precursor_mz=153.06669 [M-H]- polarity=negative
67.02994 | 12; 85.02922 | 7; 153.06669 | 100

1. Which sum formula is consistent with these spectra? C7H10N2O2
2. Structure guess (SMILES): CC(C)(C(=O)O)n1cccn1
3. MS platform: Orbitrap ID-X
4. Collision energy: stepped or merged NCE 20/30/60
